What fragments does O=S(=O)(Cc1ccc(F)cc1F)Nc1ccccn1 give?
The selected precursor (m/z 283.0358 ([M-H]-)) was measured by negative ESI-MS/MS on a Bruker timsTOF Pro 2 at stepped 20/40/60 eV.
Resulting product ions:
(91.030, 100) [C5H3N2-], (92.038, 24) [C5H4N2-], (93.045, 3) [C5H5N2-],
(156.000, 39) [C5H4N2O2S-], (187.067, 11), (199.068, 4),
(215.063, 55), (283.035, 70) [C12H9F2N2O2S-]
CCS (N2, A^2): 156.6
